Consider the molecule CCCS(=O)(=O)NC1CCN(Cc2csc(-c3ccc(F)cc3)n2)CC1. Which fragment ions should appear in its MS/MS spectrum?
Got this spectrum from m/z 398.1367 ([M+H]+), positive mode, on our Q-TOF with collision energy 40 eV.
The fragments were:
70.9953 | 78; 122.0405 | 37; 192.0283 | 1000; 194.0260 | 62; 275.1016 | 28
CCS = 197.0
